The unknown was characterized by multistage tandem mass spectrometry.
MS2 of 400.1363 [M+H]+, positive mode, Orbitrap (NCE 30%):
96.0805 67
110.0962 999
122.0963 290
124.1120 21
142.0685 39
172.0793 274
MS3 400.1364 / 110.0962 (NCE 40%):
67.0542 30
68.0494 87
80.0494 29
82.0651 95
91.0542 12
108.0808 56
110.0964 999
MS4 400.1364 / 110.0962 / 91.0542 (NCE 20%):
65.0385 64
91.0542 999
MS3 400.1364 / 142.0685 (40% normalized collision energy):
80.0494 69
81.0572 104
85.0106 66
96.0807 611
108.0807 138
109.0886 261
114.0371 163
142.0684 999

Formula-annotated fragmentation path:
C17H26N3O4S2+, minus C10H14N2O4S2 gives C7H12N+, minus H5N gives C7H7+
C17H26N3O4S2+, minus C10H14N2O4S gives C7H12NS+
Q: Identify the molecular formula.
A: C17H25N3O4S2
Q: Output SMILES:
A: S1(=O)(=NC(=O)c2ccc(S(=O)(=O)NCC)cc2)CCCC2(CCCN2)C1
